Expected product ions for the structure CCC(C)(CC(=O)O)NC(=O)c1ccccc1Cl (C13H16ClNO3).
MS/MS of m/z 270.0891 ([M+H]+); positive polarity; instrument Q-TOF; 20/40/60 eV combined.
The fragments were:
(75.023 | 102) [C6H3+] | (97.065 | 409) [C6H9O+] | (111.001 | 457) [C6H4Cl+] | (138.996 | 999) [C7H4ClO+] | (156.022 | 730) [C7H7ClNO+]
Collision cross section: 155.3
